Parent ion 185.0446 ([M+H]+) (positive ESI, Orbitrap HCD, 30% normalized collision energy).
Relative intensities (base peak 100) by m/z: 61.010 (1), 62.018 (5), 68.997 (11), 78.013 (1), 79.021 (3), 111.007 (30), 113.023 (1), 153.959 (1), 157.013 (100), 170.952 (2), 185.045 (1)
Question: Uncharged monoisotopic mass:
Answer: 184.0372
Question: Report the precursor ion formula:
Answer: C8H9O5+
Question: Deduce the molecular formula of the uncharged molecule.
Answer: C8H8O5
Question: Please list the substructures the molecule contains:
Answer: carboxylic acid
Question: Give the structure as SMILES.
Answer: c1(OCC)cc(C(=O)O)oc(=O)c1
